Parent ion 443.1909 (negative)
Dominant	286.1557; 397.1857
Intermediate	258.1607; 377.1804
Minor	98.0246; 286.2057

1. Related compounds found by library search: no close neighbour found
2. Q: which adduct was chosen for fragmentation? [M+HCOO]-
3. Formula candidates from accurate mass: C19H25F3N4O2 (-0.7 ppm), C11H27ClF4N8O (-1.4 ppm), C18H32F2O5S (-2.9 ppm), C17H27FN6O2S (+6.7 ppm); 90 CHNOPSFCl formulas within 10 ppm
4. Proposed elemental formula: C19H25F3N4O2
5. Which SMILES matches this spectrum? O=C(NC1CCCc2cn(C3CCCC3)nc21)C1CC(=O)N(CC(F)(F)F)C1
6. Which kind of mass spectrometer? Bruker timsTOF Pro 2
7. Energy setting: stepped 20/40/60 eV
8. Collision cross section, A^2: 202.8
